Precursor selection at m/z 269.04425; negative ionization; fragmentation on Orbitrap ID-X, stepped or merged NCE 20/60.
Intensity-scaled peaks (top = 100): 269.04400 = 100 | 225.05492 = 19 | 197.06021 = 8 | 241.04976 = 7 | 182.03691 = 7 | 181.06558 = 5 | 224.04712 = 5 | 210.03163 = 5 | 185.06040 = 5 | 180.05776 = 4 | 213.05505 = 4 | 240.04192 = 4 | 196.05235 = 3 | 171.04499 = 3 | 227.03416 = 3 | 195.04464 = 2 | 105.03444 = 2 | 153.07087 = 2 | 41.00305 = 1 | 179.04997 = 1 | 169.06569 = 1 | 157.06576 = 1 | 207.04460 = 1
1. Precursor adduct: [M-H]-
2. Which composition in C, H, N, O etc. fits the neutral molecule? C15H10O5
3. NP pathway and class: Polyketides > Polycyclic aromatic polyketides > Anthraquinones and anthrones
4. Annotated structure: Cc1cc(O)c2c(c1)C(=O)c1cc(O)cc(O)c1C2=O
5. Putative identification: emodin
6. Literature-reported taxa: Senna alata, Cassia javanica, Senna sophera, Cassia fastuosa, among others
